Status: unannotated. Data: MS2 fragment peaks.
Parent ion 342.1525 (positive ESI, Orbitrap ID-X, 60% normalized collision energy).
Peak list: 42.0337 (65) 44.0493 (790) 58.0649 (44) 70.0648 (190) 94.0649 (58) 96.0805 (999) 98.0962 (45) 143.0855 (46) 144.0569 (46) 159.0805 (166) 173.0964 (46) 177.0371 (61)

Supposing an [M+H]+ ion, M works out to 342.1525 - 1.0073 = 341.1452 Da.
How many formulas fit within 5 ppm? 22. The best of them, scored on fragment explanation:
C20H23NO2S +0.8 ppm, 100%
C12H19N7O5 +1.3 ppm, 100%
C17H24FNO3S -2.5 ppm, 100%
C15H18F3N5O -3.3 ppm, 98%
C15H24ClN5S +3.3 ppm, 98%
Spectrum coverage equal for C20H23NO2S and C12H19N7O5. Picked C20H23NO2S, +0.8 ppm, RDBE 10.
Main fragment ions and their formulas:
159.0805 C11H11O+, loss of C9H13NOS
96.0805 C6H10N+, loss of C14H14O2S
70.0648 C4H8N+, loss of C16H16O2S
44.0493 C2H6N+, loss of C18H18O2S
42.0337 C2H4N+, loss of C18H20O2S
Each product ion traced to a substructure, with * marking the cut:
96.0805 *C1CCN(C)CC1
Thus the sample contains methyl 11-(1-methyl-4-piperidinyl)-11H-dibenzo[b,e][1,4]oxathiepin-2-yl ether (C20H23NO2S), drawn as C1CN(C)CCC1C1Oc2ccccc2Sc2ccc(OC)cc21.
